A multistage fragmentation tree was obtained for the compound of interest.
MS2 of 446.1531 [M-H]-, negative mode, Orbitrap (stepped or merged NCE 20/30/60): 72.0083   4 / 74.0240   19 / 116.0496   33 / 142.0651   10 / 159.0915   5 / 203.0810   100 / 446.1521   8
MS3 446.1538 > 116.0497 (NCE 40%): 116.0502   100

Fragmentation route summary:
C25H24N3O3S- -(C17H18N2O3S)-> C8H6N-
What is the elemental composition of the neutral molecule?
C25H25N3O3S
Chemical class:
Organic acids and derivatives / Carboxylic acids and derivatives
Molecular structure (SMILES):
CC(C)c1ccc(-c2nc(CC(=O)NC(Cc3c[nH]c4ccccc34)C(=O)O)cs2)cc1
